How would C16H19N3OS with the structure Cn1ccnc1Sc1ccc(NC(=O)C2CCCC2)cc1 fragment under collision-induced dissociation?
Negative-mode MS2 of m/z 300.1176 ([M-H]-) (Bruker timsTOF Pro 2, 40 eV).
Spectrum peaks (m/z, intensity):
150.002[100.0] C7H4NOS-
204.061[18.9] C10H10N3S-
300.119[14.1] C16H18N3OS-
123.015[13.5] C6H5NS-
219.073[12.2] C12H13NOS-
189.038[3.9] C11H9OS-
Ion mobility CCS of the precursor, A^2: 178.9
